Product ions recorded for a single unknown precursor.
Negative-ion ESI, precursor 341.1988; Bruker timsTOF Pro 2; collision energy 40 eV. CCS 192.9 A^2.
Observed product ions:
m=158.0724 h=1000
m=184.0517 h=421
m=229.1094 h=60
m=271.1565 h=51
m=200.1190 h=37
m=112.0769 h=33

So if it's [M-H]-, the molecule itself is 341.1988 + 1.0073 = 342.2061 Da.
Accurate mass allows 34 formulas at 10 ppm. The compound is C19H26N4O2 (+1.5 ppm, 9 rings plus double bonds).
Key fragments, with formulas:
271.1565 C15H19N4O-, loss of C4H6O
229.1094 C12H13N4O-, loss of C7H12O
200.1190 C12H14N3-, loss of C7H11NO2
184.0517 C10H6N3O-, loss of C9H19NO
158.0724 C9H8N3-, loss of C10H17NO2
112.0769 C6H10NO-, loss of C13H15N3O
Match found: C19H26N4O2 / CC(C)n1nc(-c2ccccc2)cc1NC(=O)N(C)CC(O)C1CC1
